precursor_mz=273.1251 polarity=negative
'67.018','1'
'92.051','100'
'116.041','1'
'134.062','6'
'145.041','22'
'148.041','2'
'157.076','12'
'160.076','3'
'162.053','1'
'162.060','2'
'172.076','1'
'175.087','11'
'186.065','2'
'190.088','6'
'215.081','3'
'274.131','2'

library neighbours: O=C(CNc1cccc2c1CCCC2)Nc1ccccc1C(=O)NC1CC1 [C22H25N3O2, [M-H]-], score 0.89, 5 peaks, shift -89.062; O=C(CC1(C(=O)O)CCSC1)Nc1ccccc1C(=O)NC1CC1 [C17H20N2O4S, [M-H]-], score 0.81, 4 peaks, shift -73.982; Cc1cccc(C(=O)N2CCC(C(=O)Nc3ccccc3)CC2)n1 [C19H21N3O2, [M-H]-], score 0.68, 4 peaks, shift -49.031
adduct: [M-H]-
candidate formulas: C15H18N2O3 (+2.3 ppm), C9H20F2N2O5 (-6.0 ppm), C15H18F4 (-7.6 ppm); 19 CHNOPSFCl formulas within 10 ppm
formula: C15H18N2O3
smiles: O=C(NC1CC1)c1ccccc1NC(=O)C1CCCO1
instrument: Bruker timsTOF Pro 2
collision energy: 40 eV
ccs: 164.8
